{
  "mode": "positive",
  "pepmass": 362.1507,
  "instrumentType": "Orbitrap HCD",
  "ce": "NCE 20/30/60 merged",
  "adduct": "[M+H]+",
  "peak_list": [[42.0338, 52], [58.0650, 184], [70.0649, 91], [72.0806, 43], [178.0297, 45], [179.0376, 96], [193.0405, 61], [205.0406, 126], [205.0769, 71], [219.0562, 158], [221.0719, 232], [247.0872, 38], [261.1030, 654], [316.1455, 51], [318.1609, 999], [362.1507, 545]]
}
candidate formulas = C18H20FN3O4 (-1.0 ppm), C13H21ClFN7O2 (+1.4 ppm), C13H20F5N3O3 (+2.6 ppm), C17H23F3NO2P (+4.4 ppm); 41 CHNOPSFCl formulas within 5 ppm
formula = C18H20FN3O4
fragments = 318.1609 C17H21FN3O2+; 261.1030 C14H14FN2O2+; 221.0719 C11H10FN2O2+; 219.0562 C11H8FN2O2+; 205.0406 C10H6FN2O2+; 179.0376 C9H6FNO2+; 70.0649 C4H8N+; 58.0650 C3H8N+
rdbe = 10
class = Quinoline carboxylic acids
groups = carboxylic acid; tertiary amine; aniline nitrogen; benzene ring; pyridine; piperazine; aryl fluoride
smiles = CC1COc2c(N3CCN(C)CC3)c(F)cc3c(=O)c(C(=O)O)cn1c23
name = Levofloxacin
reported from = Streptomyces hygroscopicus
